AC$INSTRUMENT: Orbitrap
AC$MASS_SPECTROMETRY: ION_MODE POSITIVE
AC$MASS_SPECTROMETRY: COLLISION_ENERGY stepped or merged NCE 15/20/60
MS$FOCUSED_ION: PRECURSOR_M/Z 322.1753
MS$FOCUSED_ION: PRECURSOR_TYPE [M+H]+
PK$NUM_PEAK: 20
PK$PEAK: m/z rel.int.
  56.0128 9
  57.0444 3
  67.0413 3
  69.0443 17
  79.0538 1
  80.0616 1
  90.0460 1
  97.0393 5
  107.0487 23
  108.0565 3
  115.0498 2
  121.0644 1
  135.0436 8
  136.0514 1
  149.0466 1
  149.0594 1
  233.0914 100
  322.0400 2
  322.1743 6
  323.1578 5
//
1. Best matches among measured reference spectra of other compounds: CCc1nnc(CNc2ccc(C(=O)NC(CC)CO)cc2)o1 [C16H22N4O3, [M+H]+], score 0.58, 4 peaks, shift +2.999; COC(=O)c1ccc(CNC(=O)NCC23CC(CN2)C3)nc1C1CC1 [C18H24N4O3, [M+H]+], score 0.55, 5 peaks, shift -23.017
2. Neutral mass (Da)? 321.1689
3. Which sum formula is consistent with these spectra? C16H23N3O4
4. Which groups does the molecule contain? alcohol; methoxy; secondary amine; benzene ring
5. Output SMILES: COc1cc(CNC(C)(C)CO)ccc1OCc1nc(C)no1
